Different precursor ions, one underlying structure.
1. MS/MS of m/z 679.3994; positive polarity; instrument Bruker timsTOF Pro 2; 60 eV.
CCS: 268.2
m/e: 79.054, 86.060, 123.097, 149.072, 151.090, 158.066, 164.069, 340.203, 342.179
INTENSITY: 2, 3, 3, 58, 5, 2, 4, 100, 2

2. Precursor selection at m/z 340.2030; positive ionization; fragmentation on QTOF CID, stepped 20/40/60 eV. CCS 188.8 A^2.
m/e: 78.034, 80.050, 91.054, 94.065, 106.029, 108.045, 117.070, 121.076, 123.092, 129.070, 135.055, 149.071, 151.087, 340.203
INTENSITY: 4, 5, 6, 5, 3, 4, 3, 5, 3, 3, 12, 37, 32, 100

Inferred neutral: 339.1961 from 679.3994 as [2M+H]+; 339.1957 from 340.2030 as [M+H]+
FORMULA: C20H25N3O2
FRAGMENTS: from the [2M+H]+ precursor, 340.203 C20H26N3O2+, 149.072 C8H9N2O+, 86.060 C4H8NO+
SMILES: CN(C)c1ccc(C(=O)N2CCC(c3ccccc3)C(CO)C2)cn1
